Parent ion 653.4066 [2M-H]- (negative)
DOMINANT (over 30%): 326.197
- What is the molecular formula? C18H25N5O
- Which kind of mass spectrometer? Bruker timsTOF Pro 2
- Energy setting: 20 eV
- Collision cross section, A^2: 266.7
